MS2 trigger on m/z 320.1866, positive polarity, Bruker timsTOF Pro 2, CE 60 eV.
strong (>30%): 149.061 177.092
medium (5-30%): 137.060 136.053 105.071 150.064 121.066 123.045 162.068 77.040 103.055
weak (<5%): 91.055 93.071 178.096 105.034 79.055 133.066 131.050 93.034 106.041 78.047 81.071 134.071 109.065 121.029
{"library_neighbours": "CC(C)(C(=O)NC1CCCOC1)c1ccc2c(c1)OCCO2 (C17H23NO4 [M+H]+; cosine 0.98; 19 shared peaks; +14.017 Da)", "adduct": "[M+H]+", "formula": "C18H25NO4", "diagnostic_ions": "77.040 = phenyl", "rdbe": "7", "groups": "amide; alcohol; benzene ring", "smiles": "CC(C)(C(=O)NC1CCCCC1O)c1ccc2c(c1)OCCO2"}
